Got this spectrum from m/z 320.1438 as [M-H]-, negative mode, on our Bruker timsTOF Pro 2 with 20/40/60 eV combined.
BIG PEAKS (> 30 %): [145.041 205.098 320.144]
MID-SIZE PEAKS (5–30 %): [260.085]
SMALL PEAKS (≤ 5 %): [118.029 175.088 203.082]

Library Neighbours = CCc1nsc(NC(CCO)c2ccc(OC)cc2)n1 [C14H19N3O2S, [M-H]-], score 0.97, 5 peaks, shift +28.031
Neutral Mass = 321.1511
Candidate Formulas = C16H23N3O2S (-0.1 ppm), C16H20FN3O3 (+6.9 ppm), C12H23N3O7 (-7.9 ppm), C12H19N9S (+8.3 ppm); 33 CHNOPSFCl formulas within 10 ppm
Formula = C16H23N3O2S
Fragments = 260.085 C13H14N3OS-
Smiles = COc1ccc(C(CCO)Nc2nc(CC(C)C)ns2)cc1
Name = 3-(4-methoxyphenyl)-3-{[3-(2-methylpropyl)-1,2,4-thiadiazol-5-yl]amino}propan-1-ol
